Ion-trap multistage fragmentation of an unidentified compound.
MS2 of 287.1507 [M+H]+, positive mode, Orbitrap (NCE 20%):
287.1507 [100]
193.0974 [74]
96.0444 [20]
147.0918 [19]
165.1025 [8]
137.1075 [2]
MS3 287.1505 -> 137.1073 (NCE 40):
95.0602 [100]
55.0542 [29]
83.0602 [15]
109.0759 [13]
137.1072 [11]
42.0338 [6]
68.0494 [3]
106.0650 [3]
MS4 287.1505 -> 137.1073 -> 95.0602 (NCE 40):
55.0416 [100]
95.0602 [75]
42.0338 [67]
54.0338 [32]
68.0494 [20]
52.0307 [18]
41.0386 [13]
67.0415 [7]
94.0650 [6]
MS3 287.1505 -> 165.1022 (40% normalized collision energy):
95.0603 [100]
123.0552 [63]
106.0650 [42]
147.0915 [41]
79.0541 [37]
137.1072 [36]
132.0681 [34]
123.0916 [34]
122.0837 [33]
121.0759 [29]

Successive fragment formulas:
C15H19N4O2+ -(C7H6N2O2)-> C8H13N2+ -(C3H6)-> C5H7N2+
C15H19N4O2+ -(C6H6N2O)-> C9H13N2O+
{"formula": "C15H18N4O2", "smiles": "Cn1cc(C(=O)Nc2ccncc2)c(C2CCOCC2)n1"}
